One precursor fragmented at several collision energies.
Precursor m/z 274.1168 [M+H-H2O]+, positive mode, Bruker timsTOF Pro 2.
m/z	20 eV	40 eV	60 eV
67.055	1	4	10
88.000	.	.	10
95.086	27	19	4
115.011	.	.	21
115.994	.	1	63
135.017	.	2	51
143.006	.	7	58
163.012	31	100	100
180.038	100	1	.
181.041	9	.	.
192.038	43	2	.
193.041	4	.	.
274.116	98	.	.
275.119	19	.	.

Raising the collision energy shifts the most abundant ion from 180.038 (C5H5F3N3O+) to 163.012 (C5H2F3N2O+).
- Fragment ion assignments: 192.038 C6H5F3N3O+; 180.038 C5H5F3N3O+; 163.012 C5H2F3N2O+; 143.006 C5HF2N2O+; 135.017 C4H2F3N2+; 115.011 C4HF2N2+; 95.086 C7H11+
- Chemical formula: C12H16F3N3O2
- Structural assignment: O=C(NCC1CCCCC1O)c1nc[nH]c1C(F)(F)F
- Compound: N-{[(1S,2R)-2-hydroxycyclohexyl]methyl}-5-(trifluoromethyl)-1H-imidazole-4-carboxamide
